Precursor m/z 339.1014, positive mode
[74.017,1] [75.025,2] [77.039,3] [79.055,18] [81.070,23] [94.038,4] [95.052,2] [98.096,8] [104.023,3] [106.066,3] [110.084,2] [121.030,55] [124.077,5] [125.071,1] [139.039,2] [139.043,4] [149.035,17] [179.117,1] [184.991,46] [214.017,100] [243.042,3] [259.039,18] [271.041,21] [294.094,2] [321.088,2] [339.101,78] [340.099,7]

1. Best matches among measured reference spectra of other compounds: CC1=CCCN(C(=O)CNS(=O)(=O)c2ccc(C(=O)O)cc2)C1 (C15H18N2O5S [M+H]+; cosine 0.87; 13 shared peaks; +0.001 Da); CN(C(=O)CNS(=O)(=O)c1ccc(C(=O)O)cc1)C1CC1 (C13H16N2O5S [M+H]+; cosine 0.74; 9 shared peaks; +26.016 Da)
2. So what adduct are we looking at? [M+H]+
3. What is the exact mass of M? 338.0936
4. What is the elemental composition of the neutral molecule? C15H18N2O5S
5. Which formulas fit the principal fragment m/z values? 259.039 C9H11N2O5S+; 214.017 C8H8NO4S+; 184.991 C7H5O4S+; 124.077 C7H10NO+; 121.030 C7H5O2+; 98.096 C6H12N+; 81.070 C6H9+; 79.055 C6H7+
6. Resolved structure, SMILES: O=C(O)c1ccc(S(=O)(=O)NCC(=O)N2CCC3CC3C2)cc1
7. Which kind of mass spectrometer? Bruker timsTOF Pro 2
8. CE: stepped 20/40/60 eV
9. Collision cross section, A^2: 181.1
